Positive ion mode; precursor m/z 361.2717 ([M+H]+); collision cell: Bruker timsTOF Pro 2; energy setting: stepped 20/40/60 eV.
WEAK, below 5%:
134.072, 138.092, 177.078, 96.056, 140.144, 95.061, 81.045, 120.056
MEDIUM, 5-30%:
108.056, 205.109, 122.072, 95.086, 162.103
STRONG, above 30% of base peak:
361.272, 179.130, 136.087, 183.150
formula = C19H32N6O
smiles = CN(C)CC1CCC(NC(=O)N2CCCN(c3cccnn3)CC2)CC1
name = N-{4-[(dimethylamino)methyl]cyclohexyl}-4-(pyridazin-3-yl)-1,4-diazepane-1-carboxamide
